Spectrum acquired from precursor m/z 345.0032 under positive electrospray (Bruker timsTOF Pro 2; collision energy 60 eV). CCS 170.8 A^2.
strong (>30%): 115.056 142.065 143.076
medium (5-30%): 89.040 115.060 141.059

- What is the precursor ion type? [M+H]+
- What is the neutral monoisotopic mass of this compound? 343.9943
- Elemental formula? C11H13BrN4O2S
- Formula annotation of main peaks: 89.040 C7H5+
- Structure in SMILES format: Cc1cc(Br)ccc1-n1cc(CNS(C)(=O)=O)nn1
